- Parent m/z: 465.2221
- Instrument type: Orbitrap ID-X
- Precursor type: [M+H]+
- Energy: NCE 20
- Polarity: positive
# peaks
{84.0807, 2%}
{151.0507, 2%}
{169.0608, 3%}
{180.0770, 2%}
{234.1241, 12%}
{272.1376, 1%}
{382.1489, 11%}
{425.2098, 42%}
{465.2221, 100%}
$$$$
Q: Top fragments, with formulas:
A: 425.2098 C22H26FN6O2+; 234.1241 C12H16N3O2+
Q: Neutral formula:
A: C22H27F3N6O2
Q: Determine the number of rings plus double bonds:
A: 11
Q: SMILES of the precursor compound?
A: O=C(c1cc2n(n1)CCCO2)N1CCC(N2CCN(c3ccc(C(F)(F)F)cn3)CC2)CC1
